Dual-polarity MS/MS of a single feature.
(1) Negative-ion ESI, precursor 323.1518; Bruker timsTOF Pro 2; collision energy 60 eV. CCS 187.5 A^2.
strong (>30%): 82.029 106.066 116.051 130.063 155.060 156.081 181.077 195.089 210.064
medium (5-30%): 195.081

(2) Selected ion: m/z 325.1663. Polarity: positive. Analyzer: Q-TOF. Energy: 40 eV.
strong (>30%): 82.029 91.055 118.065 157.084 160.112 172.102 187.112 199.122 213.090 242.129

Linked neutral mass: 324.1591 from 323.1518 as [M-H]-, 324.1590 from 325.1663 as [M+H]+
Question: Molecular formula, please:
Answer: C18H20N4O2
Question: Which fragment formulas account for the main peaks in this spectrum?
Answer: from the [M+H]+ precursor, 242.129 C14H16N3O+, 199.122 C13H15N2+, 91.055 C7H7+, 82.029 C4H4NO+
Question: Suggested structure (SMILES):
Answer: CCCc1c(NC(=O)c2cc(C)no2)cnn1-c1cccc(C)c1
Question: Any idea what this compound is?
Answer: 3-methyl-N-[1-(3-methylphenyl)-5-propyl-1H-pyrazol-4-yl]-1,2-oxazole-5-carboxamide
